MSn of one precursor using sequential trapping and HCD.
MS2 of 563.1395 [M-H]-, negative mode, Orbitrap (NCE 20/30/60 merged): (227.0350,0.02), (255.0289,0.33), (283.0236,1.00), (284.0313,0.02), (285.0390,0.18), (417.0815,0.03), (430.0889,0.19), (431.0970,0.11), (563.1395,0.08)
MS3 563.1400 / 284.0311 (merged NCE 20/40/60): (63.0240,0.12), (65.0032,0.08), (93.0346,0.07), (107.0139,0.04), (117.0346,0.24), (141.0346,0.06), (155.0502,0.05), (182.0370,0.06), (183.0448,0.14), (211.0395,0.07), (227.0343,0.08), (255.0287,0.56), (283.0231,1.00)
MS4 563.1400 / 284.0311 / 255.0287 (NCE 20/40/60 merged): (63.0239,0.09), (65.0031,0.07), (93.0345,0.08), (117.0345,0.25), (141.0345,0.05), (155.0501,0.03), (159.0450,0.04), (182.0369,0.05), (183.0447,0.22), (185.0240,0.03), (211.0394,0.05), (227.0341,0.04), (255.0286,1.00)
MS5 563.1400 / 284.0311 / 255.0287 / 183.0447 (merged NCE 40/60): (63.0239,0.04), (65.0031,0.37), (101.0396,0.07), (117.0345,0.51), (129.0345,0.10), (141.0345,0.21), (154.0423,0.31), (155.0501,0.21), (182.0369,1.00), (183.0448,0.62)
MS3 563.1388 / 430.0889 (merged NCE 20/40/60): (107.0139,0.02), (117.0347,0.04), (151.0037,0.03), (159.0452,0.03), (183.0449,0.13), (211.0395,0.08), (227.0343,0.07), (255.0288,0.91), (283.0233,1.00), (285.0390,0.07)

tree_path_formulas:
C26H27O14-, minus C11H19O8 gives C15H8O6-, minus CHO gives C14H7O5-
C26H27O14-, minus C5H9O4 gives C21H18O10-
{"formula": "C26H28O14", "class": "Phenylpropanoids and polyketides > Flavonoids > Flavonoid glycosides", "np_class": "Shikimates and Phenylpropanoids; Flavonoids", "name": "Kaenpferol 3-xyloside 7-rhamnoside", "smiles": "CC1OC(Oc2cc(O)c3c(=O)c(OC4OCC(O)C(O)C4O)c(-c4ccc(O)cc4)oc3c2)C(O)C(O)C1O", "main_family": "Fabaceae"}
